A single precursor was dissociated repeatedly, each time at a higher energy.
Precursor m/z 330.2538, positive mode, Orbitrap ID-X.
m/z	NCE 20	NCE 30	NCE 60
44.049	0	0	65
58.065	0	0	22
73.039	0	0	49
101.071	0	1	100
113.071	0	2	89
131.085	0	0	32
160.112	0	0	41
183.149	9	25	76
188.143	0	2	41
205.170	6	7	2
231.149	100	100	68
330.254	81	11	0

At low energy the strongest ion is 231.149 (C14H19N2O+), but at high energy 101.071 (C4H9N2O+) outgrows it.
By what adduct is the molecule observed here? [M+H]+. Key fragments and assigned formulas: 231.149 C14H19N2O+, 188.143 C13H18N+, 183.149 C10H19N2O+, 160.112 C11H14N+, 131.085 C10H11+, 113.071 C5H9N2O+, 101.071 C4H9N2O+, 73.039 C2H5N2O+. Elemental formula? C20H31N3O. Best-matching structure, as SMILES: N1(CCCNC(=O)NC2CCCCC2)CCC(c2ccccc2)C1.
